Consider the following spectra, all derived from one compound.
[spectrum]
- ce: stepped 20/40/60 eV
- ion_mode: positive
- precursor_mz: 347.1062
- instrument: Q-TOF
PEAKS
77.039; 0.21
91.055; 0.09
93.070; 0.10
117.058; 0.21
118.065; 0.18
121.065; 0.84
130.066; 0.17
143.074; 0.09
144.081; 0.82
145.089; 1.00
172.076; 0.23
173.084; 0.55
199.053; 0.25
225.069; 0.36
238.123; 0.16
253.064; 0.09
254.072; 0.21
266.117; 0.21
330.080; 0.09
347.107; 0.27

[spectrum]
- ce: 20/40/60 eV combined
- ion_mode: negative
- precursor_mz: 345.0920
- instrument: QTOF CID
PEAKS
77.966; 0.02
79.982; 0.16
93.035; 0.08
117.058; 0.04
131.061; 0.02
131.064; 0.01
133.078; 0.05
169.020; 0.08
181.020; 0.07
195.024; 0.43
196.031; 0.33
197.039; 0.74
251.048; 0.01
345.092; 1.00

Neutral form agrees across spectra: 346.0989 from 347.1062 as [M+H]+, 346.0993 from 345.0920 as [M-H]-.
Elemental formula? C17H18N2O4S. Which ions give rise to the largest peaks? from the [M+H]+ precursor, 225.069 C10H13N2O2S+, 173.084 C11H11NO+, 145.089 C10H11N+, 144.081 C10H10N+, 121.065 C8H9O+. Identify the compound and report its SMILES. CC(Oc1ccccc1)C(=O)N1CCc2ccc(S(N)(=O)=O)cc21.
